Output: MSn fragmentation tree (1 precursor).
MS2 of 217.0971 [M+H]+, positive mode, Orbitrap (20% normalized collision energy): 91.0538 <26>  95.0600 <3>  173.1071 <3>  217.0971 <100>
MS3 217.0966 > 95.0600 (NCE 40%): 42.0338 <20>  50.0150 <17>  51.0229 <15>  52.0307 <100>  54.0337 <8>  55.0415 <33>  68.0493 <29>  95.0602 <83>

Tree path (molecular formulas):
C12H13N2O2+ -(C7H6O2)-> C5H7N2+
FORMULA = C12H12N2O2
SMILES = Cn1ncc(C(=O)O)c1Cc1ccccc1
